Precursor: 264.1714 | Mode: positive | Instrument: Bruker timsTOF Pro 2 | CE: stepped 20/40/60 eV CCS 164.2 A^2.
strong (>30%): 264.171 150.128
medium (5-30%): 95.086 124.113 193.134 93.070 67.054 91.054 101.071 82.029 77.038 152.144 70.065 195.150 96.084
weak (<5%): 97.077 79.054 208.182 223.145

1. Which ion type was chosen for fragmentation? [M+H]+
2. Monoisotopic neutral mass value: 263.1634
3. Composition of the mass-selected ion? C14H22N3O2+
4. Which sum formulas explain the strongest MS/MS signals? 150.128 C10H16N+; 124.113 C8H14N+; 101.071 C4H9N2O+; 95.086 C7H11+; 93.070 C7H9+; 91.054 C7H7+; 82.029 C4H4NO+; 67.054 C5H7+
5. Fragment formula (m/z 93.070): C7H9+
6. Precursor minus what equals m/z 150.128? C4H6N2O2
7. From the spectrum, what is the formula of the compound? C14H21N3O2
8. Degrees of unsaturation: 6
9. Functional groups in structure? tertiary amine
10. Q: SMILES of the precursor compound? N1(CC2CC=CCC2)CC(OCc2nc(C)no2)C1
11. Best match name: 5-[({1-[(cyclohex-3-en-1-yl)methyl]azetidin-3-yl}oxy)methyl]-3-methyl-1,2,4-oxadiazole
